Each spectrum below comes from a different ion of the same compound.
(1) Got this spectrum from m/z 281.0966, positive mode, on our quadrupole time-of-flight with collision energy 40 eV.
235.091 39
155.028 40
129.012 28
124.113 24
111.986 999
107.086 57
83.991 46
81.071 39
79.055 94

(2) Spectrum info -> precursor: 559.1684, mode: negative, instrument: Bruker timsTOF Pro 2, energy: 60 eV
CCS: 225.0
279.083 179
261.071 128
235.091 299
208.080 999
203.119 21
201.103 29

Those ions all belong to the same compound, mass 280.0893 from 281.0966 as [M+H]+; 280.0878 from 559.1684 as [2M-H]-.
FORMULA	C13H16N2O3S
FRAGMENTS	from the [2M-H]- precursor, 261.071 C13H13N2O2S-, 235.091 C12H15N2OS-, 208.080 C11H14NOS-
SMILES	O=C(O)C1CC2CCCCC2N1C(=O)c1cscn1
